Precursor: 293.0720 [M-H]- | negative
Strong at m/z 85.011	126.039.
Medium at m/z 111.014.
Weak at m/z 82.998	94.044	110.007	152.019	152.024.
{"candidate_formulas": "C12H14N4O3S (+2.1 ppm), C15H10F4N2 (+4.3 ppm), C11H18O7S (+6.6 ppm); 47 CHNOPSFCl formulas within 10 ppm", "formula": "C12H14N4O3S", "smiles": "Cc1nc(CC(=O)Nc2ccn(CC(=O)O)n2)c(C)s1", "instrument": "Bruker timsTOF Pro 2", "collision_energy": "40 eV", "ccs": "168.1"}
